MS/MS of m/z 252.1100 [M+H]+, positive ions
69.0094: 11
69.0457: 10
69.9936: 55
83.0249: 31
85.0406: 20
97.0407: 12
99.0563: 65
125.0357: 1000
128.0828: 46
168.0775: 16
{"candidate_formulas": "C10H13N5O3 (+3.5 ppm), C9H18ClN3O3 (-3.8 ppm), C8H10FN9 (-6.4 ppm), C7H17N5O3S (-9.9 ppm); 11 CHNOPSFCl formulas within 10 ppm", "formula": "C10H13N5O3", "precursor_ion": "C10H14N5O3+", "fragments": "128.0828 C5H10N3O+, 125.0357 C5H5N2O2+, 99.0563 C4H7N2O+, 83.0249 C3H3N2O+", "smiles": "Cc1noc(C(C)NC(=O)Nc2cc(C)on2)n1", "instrument": "Bruker timsTOF Pro 2", "collision_energy": "stepped 20/40/60 eV"}
